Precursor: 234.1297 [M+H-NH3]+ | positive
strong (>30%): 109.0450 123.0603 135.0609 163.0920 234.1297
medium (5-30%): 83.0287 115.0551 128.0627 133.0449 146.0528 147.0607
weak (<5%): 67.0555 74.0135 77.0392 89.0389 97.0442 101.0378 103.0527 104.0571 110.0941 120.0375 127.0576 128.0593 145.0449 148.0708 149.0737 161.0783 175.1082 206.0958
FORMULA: C14H19FN2O
FRAGMENTS: 163.0920 C11H12F+, 161.0783 C11H10F+, 147.0607 C10H8F+, 146.0528 C10H7F+, 135.0609 C9H8F+, 133.0449 C9H6F+, 123.0603 C8H8F+, 109.0450 C7H6F+
SMILES: CC1CC(c2ccccc2F)N(C(=O)CCN)C1
NAME: 3-amino-1-[2-(2-fluorophenyl)-4-methylpyrrolidin-1-yl]propan-1-one
INSTRUMENT: Bruker timsTOF Pro 2
COLLISION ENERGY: stepped 20/40/60 eV
CCS: 146.3
